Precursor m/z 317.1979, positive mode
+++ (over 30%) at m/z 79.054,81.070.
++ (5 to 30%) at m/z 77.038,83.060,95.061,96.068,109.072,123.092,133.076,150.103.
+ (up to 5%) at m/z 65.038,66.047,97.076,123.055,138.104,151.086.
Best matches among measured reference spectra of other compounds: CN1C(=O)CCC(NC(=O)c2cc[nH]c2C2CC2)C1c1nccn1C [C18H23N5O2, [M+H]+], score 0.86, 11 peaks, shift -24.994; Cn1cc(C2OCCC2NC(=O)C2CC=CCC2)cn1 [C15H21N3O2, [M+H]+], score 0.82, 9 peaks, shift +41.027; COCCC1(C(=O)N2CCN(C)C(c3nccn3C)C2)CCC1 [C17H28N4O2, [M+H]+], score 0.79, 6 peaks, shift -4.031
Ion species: [M+H]+
Give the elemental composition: C17H24N4O2
Canonical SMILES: CC(C(=O)NC1CCC(=O)N(C)C1c1nccn1C)=C1CCC1
Which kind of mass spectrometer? Bruker timsTOF Pro 2
Energy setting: 60 eV
CCS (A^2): 178.9
